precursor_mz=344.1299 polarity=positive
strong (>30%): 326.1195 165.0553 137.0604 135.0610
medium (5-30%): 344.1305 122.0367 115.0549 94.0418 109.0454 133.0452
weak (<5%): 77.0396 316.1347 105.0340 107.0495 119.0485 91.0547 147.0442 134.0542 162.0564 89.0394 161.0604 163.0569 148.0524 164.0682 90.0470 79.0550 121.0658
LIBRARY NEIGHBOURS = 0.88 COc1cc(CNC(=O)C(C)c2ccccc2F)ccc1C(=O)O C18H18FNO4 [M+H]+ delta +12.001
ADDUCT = [M+H]+
FORMULA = C19H18FNO4
FRAGMENTS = 326.1195 C19H17FNO3+, 316.1347 C18H19FNO3+, 135.0610 C9H8F+, 133.0452 C9H6F+, 122.0367 C7H6O2+, 109.0454 C7H6F+, 105.0340 C7H5O+, 94.0418 C6H6O+
DIAGNOSTIC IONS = 109.0454 = fluorobenzyl; 105.0340 = benzoyl; 91.0547 = benzyl/tropylium
SMILES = COc1cc(CNC(=O)C2(c3ccc(F)cc3)CC2)ccc1C(=O)O
INSTRUMENT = Bruker timsTOF Pro 2
COLLISION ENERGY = stepped 20/40/60 eV
CCS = 186.3
